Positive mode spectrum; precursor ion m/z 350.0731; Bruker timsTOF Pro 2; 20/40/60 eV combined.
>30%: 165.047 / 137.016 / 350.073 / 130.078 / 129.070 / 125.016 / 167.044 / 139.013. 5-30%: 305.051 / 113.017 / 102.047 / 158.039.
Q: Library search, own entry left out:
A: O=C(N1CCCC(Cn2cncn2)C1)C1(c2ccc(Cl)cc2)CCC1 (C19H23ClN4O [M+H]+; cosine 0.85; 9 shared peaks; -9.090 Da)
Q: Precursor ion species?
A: [M+H]+
Q: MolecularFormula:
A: C16H16ClN3O2S
Q: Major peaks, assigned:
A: 165.047 C10H10Cl+, 137.016 C8H6Cl+, 130.078 C10H10+, 129.070 C10H9+, 125.016 C7H6Cl+
Q: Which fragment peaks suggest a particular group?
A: 125.016 = chlorobenzyl
Q: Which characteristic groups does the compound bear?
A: amide; benzene ring; thiazole; aryl chloride
Q: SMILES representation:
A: NC(=O)Cc1csc(NC(=O)C2(c3ccc(Cl)cc3)CCC2)n1
